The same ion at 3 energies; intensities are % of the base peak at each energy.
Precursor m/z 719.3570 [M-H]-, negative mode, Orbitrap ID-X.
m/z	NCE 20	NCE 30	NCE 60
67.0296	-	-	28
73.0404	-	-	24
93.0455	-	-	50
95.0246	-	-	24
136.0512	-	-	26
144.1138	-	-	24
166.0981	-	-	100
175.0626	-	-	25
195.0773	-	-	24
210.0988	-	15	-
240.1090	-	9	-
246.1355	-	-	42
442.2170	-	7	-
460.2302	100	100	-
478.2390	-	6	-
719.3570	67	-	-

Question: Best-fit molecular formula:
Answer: C30H48N12O9
Question: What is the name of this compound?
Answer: HSDVHK-NH2
Question: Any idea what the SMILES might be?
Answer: CC(C)C(NC(=O)C(CC(=O)O)NC(=O)C(CO)NC(=O)C(N)Cc1cnc[nH]1)C(=O)NC(Cc1cnc[nH]1)C(=O)NC(CCCCN)C(N)=O
